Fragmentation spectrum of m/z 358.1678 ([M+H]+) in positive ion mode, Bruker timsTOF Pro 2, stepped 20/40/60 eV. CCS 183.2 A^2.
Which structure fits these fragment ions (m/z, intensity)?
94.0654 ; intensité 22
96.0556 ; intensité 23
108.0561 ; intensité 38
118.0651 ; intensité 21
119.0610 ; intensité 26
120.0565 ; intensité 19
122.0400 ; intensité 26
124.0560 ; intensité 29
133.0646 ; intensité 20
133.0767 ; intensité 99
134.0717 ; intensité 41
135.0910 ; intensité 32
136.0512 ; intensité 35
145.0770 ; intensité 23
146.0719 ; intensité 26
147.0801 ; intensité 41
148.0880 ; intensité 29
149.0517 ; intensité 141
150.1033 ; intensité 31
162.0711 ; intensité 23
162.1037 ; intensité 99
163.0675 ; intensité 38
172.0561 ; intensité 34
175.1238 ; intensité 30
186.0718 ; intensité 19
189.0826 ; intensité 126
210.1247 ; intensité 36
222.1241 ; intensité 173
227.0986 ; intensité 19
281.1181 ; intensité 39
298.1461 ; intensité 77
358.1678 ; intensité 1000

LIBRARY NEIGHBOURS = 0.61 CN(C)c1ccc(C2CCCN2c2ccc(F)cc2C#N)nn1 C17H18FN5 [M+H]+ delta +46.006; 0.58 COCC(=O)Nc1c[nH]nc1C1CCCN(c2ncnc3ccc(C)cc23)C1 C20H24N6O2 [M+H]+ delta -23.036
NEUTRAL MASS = 357.1601
CANDIDATE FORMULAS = C15H29F2NO2S2 (-0.7 ppm), C18H20FN5O2 (+1.2 ppm), C10H27N7O3S2 (-3.2 ppm); 52 CHNOPSFCl formulas within 10 ppm
FORMULA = C18H20FN5O2
SMILES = COCC(=O)Nc1c[nH]nc1C1CCCN(c2cccc(F)c2C#N)C1
